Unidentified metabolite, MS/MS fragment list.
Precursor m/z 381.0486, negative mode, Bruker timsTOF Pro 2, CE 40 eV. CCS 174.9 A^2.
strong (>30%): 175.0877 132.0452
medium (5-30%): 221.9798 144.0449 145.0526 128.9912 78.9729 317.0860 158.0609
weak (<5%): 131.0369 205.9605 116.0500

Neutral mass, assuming [M-H]-: 381.0486 + 1.0073 = 382.0559 Da.
Accurate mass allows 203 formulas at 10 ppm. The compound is C17H16ClFN2O3S (+1.2 ppm, 10 rings plus double bonds).
Candidate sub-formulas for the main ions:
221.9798 C7H6ClFNO2S-, loss of C10H9NO
205.9605 C7H4ClFO2S-, loss of C10H11N2O
175.0877 C10H11N2O-, loss of C7H4ClFO2S
158.0609 C10H8NO-, loss of C7H7ClFNO2S
144.0449 C9H6NO-, loss of C8H9ClFNO2S
132.0452 C8H6NO-, loss of C9H9ClFNO2S
128.9912 C6H3ClF-, loss of C11H12N2O3S
78.9729 HNO2S-, loss of C17H14ClFNO
Conclusion: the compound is O=C1Cc2ccccc2N1CCNS(=O)(=O)Cc1ccc(Cl)c(F)c1, formula C17H16ClFN2O3S.
